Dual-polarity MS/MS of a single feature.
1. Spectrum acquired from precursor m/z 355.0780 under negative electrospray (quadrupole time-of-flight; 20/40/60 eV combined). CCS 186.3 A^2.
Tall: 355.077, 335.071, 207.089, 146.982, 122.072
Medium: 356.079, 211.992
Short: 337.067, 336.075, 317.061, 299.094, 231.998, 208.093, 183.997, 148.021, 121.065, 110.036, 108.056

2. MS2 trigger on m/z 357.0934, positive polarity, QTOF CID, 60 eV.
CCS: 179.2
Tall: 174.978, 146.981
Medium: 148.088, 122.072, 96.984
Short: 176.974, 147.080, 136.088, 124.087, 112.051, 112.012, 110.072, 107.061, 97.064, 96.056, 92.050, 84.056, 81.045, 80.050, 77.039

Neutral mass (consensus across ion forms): 356.0853 from 355.0780 as [M-H]-, 356.0861 from 357.0934 as [M+H]+
FORMULA: C15H15ClF2N4O2
FRAGMENTS: from the [M-H]- precursor, 335.071 C15H13ClFN4O2-; 211.992 C9H4ClFNO2-; 207.089 C9H11N4O2-; 146.982 C6H2ClF2-; 122.072 C6H8N3-
SMILES: Cc1n[nH]c(C2CCC(CNC(=O)c3ccc(F)c(Cl)c3F)O2)n1
NAME: 3-chloro-2,4-difluoro-N-{[(2R,5S)-5-(3-methyl-1H-1,2,4-triazol-5-yl)oxolan-2-yl]methyl}benzamide
